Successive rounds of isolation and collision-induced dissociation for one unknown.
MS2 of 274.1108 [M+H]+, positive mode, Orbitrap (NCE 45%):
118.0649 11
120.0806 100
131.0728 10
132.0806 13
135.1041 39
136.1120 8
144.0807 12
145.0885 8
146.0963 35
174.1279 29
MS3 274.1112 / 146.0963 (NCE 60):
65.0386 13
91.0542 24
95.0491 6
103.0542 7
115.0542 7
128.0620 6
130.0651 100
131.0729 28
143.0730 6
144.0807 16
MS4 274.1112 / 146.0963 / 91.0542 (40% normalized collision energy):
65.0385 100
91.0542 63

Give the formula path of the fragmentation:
C12H20NO4S+, minus C2H8O4S gives C10H12N+, minus C3H5N gives C7H7+
Question: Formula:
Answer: C12H19NO4S
Question: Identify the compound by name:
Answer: N-Ethyl-N-(2-hydroxy-3-sulfopropyl)-3-toluidine
Question: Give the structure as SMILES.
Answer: CCN(CC(O)CS(=O)(=O)O)c1cccc(C)c1
